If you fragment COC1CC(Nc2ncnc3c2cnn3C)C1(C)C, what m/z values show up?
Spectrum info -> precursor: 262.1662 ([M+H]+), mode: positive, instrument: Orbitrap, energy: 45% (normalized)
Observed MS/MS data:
Intense [> 30 %]: 81.0698 [C6H9+], 79.0541 [C6H7+]
Moderate [5–30 %]: 150.0774 [C6H8N5+], 55.0542 [C4H7+]
Faint [≤ 5 %]: 53.0386 [C4H5+], 176.0932 [C8H10N5+], 113.0961 [C7H13O+], 71.0491 [C4H7O+]
